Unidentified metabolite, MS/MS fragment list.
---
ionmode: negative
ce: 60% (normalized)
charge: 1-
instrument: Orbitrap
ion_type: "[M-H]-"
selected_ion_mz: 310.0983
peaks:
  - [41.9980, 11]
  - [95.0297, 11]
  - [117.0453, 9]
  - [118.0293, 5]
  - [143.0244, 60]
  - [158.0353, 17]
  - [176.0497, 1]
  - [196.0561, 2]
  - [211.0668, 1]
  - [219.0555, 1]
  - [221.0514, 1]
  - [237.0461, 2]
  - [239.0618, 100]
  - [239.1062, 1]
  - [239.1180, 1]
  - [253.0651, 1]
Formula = C17H14FN3O2
Groups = amide, benzene ring, aryl fluoride
Smiles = CCc1nnc(-c2ccc(NC(=O)c3ccc(F)cc3)cc2)o1
